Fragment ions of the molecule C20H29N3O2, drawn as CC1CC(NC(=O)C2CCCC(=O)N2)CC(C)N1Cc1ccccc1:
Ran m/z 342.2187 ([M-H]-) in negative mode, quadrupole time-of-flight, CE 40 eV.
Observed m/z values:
(96.045 50)
(98.059 26)
(123.055 8)
(141.068 47)
(167.081 92)
(312.200 7)
(342.219 100)
Ion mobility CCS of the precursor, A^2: 197.4
